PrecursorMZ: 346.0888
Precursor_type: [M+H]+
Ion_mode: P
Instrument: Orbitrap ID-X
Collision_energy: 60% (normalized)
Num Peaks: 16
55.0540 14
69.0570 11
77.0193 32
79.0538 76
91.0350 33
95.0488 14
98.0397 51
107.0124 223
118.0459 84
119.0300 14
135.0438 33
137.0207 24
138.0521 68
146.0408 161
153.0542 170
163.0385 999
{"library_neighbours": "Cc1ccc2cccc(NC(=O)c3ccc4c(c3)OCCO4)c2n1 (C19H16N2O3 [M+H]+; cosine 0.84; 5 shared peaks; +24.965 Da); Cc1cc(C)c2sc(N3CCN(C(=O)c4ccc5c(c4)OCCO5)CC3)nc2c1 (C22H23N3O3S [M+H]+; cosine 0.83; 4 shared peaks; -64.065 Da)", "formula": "C15H14F3NO5", "groups": "carboxylic acid, amide, benzene ring, pyrrolidine, trifluoromethyl", "smiles": "O=C(c1ccc2c(c1)OCCO2)N1CCC(C(=O)O)(C(F)(F)F)C1"}
